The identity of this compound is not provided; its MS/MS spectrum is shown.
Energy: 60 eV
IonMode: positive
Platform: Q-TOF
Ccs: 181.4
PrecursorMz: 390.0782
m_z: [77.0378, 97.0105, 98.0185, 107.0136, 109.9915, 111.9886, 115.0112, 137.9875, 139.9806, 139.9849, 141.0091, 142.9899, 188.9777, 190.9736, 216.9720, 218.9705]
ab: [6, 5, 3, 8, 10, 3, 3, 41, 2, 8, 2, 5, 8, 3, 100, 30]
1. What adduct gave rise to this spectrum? [M+H]+
2. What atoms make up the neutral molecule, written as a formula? C16H20ClNO6S
3. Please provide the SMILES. S(C)(=O)(=O)c1ccc(Cl)c(C(=O)N(CCC(=O)O)CC2CCCO2)c1
